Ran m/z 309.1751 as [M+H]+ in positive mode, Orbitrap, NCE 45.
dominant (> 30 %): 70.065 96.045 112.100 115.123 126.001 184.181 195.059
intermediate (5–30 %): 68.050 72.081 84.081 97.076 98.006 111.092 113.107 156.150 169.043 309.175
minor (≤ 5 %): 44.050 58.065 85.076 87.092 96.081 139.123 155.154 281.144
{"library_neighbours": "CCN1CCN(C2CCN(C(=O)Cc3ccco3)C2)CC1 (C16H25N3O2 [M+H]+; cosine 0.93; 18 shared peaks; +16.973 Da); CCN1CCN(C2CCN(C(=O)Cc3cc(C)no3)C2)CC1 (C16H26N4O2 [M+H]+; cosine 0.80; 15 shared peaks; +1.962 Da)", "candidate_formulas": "C15H30ClO2P (+2.0 ppm), C15H24N4OS (+2.4 ppm), C14H29ClN2OS (-3.5 ppm), C13H26FN2O3P (+4.3 ppm); 11 CHNOPSFCl formulas within 5 ppm", "formula": "C15H24N4OS", "fragments": "195.059 C9H11N2OS+, 184.181 C10H22N3+, 156.150 C8H18N3+, 126.001 C5H4NOS+, 115.123 C6H15N2+, 112.100 C6H12N2+, 96.045 C5H6NO+, 70.065 C4H8N+", "diagnostic_ions": "70.065 = pyrrolinium (proline/pyrrolidine immonium)", "smiles": "CCN1CCN(C2CCN(C(=O)Cc3cncs3)C2)CC1"}
